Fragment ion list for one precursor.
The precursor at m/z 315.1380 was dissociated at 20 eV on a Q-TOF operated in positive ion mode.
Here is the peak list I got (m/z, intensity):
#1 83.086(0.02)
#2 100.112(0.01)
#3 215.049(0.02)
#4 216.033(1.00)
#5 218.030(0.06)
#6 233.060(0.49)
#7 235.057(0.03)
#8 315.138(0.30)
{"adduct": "[M+H]+", "formula": "C14H22N2O4S", "smiles": "Cc1cc(CS(=O)(=O)C(C)C(=O)NC2CCCCC2)no1"}
